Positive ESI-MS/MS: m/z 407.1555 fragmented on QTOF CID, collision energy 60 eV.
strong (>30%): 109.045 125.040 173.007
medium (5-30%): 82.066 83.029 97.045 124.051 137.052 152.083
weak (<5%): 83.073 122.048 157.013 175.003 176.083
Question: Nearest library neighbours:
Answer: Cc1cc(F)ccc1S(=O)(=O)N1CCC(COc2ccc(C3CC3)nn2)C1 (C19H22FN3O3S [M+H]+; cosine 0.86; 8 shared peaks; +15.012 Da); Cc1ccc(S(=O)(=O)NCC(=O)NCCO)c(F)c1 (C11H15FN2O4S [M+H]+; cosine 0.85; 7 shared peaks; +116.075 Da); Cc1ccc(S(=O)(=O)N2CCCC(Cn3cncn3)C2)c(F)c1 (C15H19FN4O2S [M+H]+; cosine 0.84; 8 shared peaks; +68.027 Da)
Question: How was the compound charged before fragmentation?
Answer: [M+H]+
Question: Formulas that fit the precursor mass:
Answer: C29H23Cl (-1.5 ppm), C19H23FN4O3S (+1.8 ppm), C14H30O11S (-6.5 ppm), C13H22N6O9 (+8.4 ppm), C16H33Cl2FN2S2 (+8.9 ppm); 161 CHNOPSFCl formulas within 10 ppm
Question: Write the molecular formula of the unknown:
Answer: C19H23FN4O3S
Question: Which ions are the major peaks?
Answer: 173.007 C7H6FO2S+; 109.045 C7H6F+; 97.045 C6H6F+
Question: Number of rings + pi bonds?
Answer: 10
Question: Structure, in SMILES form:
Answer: Cc1ccc(S(=O)(=O)N2CCCC(n3ncc(N4CCC4)cc3=O)C2)c(F)c1
Question: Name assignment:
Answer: 5-(azetidin-1-yl)-2-[1-(2-fluoro-4-methylbenzenesulfonyl)piperidin-3-yl]-2,3-dihydropyridazin-3-one
